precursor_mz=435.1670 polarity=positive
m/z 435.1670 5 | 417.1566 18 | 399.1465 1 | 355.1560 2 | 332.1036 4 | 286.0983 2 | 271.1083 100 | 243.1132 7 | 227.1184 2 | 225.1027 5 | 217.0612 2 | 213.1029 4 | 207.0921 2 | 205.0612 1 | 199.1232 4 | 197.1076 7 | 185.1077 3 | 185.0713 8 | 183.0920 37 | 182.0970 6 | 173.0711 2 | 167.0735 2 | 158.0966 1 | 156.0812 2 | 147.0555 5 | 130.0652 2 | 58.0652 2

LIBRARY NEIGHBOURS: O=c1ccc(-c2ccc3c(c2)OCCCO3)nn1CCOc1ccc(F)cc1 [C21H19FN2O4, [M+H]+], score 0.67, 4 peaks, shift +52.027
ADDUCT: [M+H]+
NEUTRAL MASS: 434.1590
FORMULA: C23H22N4O5
PRECURSOR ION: C23H23N4O5+
CLASS: Diazanaphthalenes / Benzodiazines
SMILES: CC1(C)NC2N(C1=O)c1ccccc1C2(O)CC(C(=O)O)n1cnc2ccccc2c1=O
NAME: Tryptoquivaline Q
INSTRUMENT: Orbitrap ID-X
COLLISION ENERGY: NCE 15/20/60 merged
